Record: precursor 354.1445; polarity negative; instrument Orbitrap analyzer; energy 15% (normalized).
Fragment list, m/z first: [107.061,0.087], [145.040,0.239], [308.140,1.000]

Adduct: [M+HCOO]-
Neutral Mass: 309.1477
Precursor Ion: C19H20N3O4-
Fragments: 308.140 C18H18N3O2-, 145.040 C8H5N2O-, 107.061 C6H7N2-
Neutral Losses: CH2O2 (formic acid from the adduct) to 308.140
Formula: C18H19N3O2
Rdbe: 11
Groups: amide, lactam, aniline nitrogen, benzene ring
Smiles: O=C(CC1Nc2ccccc2NC1=O)NCCc1ccccc1
